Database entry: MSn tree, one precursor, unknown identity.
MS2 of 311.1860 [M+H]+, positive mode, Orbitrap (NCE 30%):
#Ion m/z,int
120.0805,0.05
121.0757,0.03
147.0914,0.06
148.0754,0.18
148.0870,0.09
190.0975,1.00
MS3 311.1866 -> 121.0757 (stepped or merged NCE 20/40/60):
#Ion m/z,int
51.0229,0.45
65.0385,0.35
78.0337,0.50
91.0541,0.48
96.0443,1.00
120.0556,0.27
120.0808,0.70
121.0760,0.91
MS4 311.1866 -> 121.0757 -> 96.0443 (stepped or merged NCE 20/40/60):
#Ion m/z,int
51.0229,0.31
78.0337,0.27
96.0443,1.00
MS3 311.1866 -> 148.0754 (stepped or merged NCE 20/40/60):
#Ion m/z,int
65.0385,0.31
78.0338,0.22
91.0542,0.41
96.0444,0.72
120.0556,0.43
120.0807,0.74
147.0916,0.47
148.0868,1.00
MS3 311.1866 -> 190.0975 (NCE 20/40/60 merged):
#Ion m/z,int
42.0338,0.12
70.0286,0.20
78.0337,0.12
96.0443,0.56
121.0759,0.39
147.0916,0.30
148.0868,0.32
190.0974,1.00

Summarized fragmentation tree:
C18H23N4O+ -(C11H14N2O)-> C7H9N2+
C18H23N4O+ -(C9H13N3)-> C9H10NO+
C18H23N4O+ -(C8H11N)-> C10H12N3O+
- Anyone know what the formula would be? C18H22N4O
- Molecular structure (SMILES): N1(c2ccccn2)CCN(C(=O)N(C)c2ccc(C)cc2)CC1
